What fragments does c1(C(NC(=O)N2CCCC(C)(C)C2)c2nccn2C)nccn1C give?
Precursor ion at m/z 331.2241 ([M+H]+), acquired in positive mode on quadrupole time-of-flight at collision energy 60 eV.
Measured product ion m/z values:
95.0615,12.6 C5H7N2+
107.0611,68.9 C6H7N2+
134.0722,12.1
136.0513,12.5 C6H6N3O+
148.0877,19.3
160.0751,16.8
175.0985,100.0 C9H11N4+
Ion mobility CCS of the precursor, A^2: 181.0
